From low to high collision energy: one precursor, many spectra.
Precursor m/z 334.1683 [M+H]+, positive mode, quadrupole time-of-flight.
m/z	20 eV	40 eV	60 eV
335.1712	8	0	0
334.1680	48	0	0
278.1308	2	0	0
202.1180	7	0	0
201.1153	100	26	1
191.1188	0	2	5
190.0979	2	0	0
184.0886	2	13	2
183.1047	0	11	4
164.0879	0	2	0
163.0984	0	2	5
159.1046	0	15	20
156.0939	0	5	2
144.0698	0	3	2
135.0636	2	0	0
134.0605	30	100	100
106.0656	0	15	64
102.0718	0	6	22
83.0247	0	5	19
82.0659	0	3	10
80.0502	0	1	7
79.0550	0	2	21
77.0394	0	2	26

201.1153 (C8H14FN4O+) rules the low-energy spectrum, and 134.0605 (C8H8NO+) rules the high-energy one.
formula: C16H20FN5O2
smiles: Cc1ccc(CC(=O)NCC2CC(F)CN2c2nnc(C)o2)cn1
